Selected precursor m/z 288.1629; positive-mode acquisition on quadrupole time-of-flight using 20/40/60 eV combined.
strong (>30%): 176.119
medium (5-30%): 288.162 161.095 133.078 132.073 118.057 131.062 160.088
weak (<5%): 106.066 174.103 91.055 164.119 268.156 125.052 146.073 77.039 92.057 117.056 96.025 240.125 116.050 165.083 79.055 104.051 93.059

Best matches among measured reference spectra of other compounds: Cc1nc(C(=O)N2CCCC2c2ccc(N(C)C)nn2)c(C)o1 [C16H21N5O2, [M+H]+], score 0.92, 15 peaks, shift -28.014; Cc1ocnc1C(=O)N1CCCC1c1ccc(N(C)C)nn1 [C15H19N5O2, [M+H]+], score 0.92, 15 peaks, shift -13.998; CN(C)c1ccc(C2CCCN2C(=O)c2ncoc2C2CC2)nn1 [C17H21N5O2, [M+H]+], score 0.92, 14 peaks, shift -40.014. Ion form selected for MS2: [M+H]+. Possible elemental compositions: C14H23ClFN3 (-2.9 ppm), C15H18FN5 (+3.5 ppm), C10H24F2N3O2P (-6.3 ppm), C11H24ClF2N3O (-6.9 ppm), C10H21N7OS (+9.7 ppm); 13 CHNOPSFCl formulas within 10 ppm. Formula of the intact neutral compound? C15H18FN5. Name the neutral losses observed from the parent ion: FH (hydrogen fluoride) to 268.156. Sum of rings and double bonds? 9. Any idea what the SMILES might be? CN(C)c1ccc(C2CCCN2c2ncccc2F)nn1. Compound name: 6-[1-(3-fluoropyridin-2-yl)pyrrolidin-2-yl]-N,N-dimethylpyridazin-3-amine.
